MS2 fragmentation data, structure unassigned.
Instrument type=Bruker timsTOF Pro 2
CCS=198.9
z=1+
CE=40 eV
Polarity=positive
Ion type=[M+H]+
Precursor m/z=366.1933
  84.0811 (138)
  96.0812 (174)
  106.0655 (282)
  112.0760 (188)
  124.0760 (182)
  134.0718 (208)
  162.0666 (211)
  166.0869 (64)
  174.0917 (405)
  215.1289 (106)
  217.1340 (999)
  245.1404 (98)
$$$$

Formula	C20H23N5O2
Name	1-{[3-(1-methyl-1H-pyrazol-4-yl)-1,2-oxazol-5-yl]methyl}-N-phenylpiperidine-3-carboxamide
Smiles	c1cccc(NC(=O)C2CCCN(Cc3cc(-c4cnn(C)c4)no3)C2)c1
